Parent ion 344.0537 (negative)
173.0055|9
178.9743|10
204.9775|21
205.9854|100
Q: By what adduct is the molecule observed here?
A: [M-H]-
Q: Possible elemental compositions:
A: C16H12F5NS (-0.2 ppm), C12H12FN3O8 (+0.4 ppm), C16H15N3O2S2 (+1.2 ppm), C13H11ClF3N5O (+1.6 ppm); 54 CHNOPSFCl formulas within 5 ppm
Q: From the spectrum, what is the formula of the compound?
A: C16H15N3O2S2
Q: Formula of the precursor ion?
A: C16H14N3O2S2-
Q: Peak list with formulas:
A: 205.9854 C8H4N3S2-
Q: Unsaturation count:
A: 11
Q: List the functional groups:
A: amide, benzene ring, thiazole
Q: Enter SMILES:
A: O=C(Nc1nc2ccc3scnc3c2s1)C1OCC2CCCC21
Q: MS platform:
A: Orbitrap ID-X
Q: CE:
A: NCE 60
